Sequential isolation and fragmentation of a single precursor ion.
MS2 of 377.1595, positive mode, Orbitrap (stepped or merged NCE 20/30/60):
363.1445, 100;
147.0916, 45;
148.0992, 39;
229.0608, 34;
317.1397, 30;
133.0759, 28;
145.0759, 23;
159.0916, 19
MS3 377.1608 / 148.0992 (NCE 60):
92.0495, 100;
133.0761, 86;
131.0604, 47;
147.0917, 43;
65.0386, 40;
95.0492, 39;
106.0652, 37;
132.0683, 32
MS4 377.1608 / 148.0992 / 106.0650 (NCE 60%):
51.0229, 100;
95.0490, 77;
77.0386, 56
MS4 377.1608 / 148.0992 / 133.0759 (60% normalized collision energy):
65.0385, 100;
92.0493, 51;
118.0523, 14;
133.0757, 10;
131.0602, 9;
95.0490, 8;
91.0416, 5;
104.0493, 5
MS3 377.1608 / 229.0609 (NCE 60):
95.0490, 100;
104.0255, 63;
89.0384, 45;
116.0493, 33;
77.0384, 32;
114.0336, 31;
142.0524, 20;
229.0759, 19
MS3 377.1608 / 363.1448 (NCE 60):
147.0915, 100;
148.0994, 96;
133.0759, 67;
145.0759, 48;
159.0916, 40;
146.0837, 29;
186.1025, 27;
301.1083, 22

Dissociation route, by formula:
C21H21N4O3+, minus C12H9N2O3 gives C9H12N2+, minus C2H4N gives C7H8N+
C21H21N4O3+, minus C12H9N2O3 gives C9H12N2+, minus CH3 gives C8H9N2+
C21H21N4O3+, minus C9H12N2 gives C12H9N2O3+
C21H21N4O3+, minus CH2 gives C20H19N4O3+
adduct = [M+H]+
formula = C21H20N4O3
smiles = COC(=O)c1cc(C(=O)N2CCN(C)c3ccccc32)n(-c2ccccc2)n1
